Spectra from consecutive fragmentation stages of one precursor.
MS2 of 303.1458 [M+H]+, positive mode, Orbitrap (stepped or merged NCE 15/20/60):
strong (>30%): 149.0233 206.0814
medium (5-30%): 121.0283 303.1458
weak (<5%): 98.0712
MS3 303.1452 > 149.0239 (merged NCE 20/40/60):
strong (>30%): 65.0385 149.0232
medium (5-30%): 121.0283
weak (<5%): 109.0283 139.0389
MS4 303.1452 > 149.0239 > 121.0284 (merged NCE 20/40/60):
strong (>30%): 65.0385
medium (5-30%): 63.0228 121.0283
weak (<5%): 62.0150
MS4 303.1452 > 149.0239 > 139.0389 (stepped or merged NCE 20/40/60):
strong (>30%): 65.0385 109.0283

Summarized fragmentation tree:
C15H19N4O3+ -(C7H14N4)-> C8H5O3+ -(CO)-> C7H5O2+
formula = C15H18N4O3
smiles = Cc1nc(C)n(C(C)CNC(=O)c2ccc3c(c2)OCO3)n1
